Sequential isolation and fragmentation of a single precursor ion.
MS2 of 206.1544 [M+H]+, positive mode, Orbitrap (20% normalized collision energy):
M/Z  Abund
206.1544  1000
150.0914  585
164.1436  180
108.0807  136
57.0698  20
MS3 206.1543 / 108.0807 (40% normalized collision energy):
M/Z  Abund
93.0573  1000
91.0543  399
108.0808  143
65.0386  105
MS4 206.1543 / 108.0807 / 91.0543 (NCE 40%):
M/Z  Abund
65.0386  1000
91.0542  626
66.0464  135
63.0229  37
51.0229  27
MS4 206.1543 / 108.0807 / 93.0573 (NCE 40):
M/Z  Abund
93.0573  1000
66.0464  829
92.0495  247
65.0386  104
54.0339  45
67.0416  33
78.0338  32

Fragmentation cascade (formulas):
C13H20NO+, minus C6H10O gives C7H10N+, minus H3N gives C7H7+
C13H20NO+, minus C6H10O gives C7H10N+, minus CH3 gives C6H7N+
Which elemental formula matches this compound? C13H19NO. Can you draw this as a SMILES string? c1(CCCC)ccc(NC(C)=O)c(C)c1.
